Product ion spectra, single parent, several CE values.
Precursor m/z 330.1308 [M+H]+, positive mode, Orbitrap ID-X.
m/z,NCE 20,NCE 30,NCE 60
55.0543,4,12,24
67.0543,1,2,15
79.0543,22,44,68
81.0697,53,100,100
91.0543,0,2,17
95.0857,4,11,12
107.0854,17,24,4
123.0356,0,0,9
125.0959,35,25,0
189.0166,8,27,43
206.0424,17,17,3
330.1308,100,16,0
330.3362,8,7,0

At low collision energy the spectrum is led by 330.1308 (C16H19F3NO3+); at high energy, 81.0697 (C6H9+) takes over.
Fragments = 206.0424 C8H7F3NO2+, 189.0166 C8H4F3O2+, 125.0959 C8H13O+, 107.0854 C8H11+, 95.0857 C7H11+, 91.0543 C7H7+, 81.0697 C6H9+, 79.0543 C6H7+
Formula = C16H18F3NO3
Smiles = O=C(NC1CCC12CCOCC2)c1cccc(OC(F)(F)F)c1
